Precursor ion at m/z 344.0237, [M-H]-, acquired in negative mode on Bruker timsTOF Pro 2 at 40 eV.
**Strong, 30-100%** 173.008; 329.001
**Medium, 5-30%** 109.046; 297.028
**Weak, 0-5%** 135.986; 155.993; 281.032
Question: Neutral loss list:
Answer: CH3 (a methyl radical) to 329.001
Question: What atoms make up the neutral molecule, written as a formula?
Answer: C14H13F2NO3S2
Question: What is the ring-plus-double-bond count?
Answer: 8
Question: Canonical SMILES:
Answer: c1(S(C)=O)ccc(NS(=O)(=O)c2ccc(F)c(C)c2)cc1F
